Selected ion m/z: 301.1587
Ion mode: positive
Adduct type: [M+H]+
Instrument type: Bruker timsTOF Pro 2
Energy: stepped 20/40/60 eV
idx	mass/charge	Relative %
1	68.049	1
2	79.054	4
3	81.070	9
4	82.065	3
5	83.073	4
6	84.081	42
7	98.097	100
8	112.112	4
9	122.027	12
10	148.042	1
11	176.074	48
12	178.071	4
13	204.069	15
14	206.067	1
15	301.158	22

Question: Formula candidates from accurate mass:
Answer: C14H22ClFN4 (-0.9 ppm), C12H18F2N6O (+1.4 ppm), C14H24N2O3S (+2.2 ppm), C10H24N2O8 (-6.1 ppm), C14H24F4S (-6.9 ppm); 28 CHNOPSFCl formulas within 10 ppm
Question: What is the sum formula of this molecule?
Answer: C14H24N2O3S
Question: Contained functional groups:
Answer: amide, sulfonamide, piperidine
Question: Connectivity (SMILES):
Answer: CCS(=O)(=O)N1CCCC(C(=O)NC2(C3CC3)CC2)C1
